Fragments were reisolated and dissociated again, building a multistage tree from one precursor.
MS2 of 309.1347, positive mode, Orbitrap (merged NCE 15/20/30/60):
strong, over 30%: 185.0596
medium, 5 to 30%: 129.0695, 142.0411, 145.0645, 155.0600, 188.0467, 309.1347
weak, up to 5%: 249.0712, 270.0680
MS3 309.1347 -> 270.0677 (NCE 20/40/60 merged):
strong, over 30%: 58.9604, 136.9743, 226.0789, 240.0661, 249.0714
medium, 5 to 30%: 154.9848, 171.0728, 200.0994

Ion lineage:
C17H17N4O2+ -(H9NO)-> C17H8N3O+
{"adduct": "[M+H]+", "formula": "C17H16N4O2", "smiles": "COc1cc2ccccc2cc1C(=O)N1CC(n2nccn2)C1"}
